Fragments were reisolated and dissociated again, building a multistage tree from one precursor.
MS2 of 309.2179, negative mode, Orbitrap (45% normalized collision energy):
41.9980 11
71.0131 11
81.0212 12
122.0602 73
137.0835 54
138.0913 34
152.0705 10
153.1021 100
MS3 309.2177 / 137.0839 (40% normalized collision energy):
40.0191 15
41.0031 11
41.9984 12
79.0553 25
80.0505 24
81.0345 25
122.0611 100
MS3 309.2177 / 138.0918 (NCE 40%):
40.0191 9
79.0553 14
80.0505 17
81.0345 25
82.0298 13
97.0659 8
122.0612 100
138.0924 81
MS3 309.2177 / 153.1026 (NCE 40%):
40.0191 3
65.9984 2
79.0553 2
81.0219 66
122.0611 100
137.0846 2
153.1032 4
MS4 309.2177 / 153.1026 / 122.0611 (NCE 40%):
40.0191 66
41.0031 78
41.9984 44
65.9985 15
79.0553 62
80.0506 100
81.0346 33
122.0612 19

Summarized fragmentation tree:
C17H29N2O3-, minus C9H18NO2 gives C8H11NO-
C17H29N2O3-, minus C9H17NO2 gives C8H12NO-
C17H29N2O3-, minus C9H16O2 gives C8H13N2O-, minus CH5N gives C7H8NO-
- Which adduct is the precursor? [M-H]-
- Provide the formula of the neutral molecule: C17H30N2O3
- What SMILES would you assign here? CCCCCC(O)CCC(=O)NNC1=CC(=O)CC(C)(C)C1
